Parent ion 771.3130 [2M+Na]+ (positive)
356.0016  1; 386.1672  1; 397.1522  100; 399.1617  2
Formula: C23H22N2O3
Sum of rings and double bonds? 14
Instrument: Bruker timsTOF Pro 2
Which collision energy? 40 eV
Collision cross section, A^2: 257.3
